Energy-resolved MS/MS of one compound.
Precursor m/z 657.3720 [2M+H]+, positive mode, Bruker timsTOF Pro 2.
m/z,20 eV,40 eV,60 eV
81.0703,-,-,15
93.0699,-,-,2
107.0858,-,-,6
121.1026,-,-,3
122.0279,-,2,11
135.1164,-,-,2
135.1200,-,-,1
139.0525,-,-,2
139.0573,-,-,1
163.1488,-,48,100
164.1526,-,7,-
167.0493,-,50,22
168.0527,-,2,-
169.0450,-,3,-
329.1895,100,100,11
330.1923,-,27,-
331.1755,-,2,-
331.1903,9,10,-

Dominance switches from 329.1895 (C16H29N2O3S+) to 163.1488 (C12H19+) across the collision energy range.
Base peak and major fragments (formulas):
329.1895 C16H29N2O3S+; 163.1488 C12H19+; 122.0279 C3H8NO2S+; 81.0703 C6H9+
Candidate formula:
C16H28N2O3S
2D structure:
CC(NS(C)(=O)=O)C(=O)NC(C)C12CC3CC(CC(C3)C1)C2
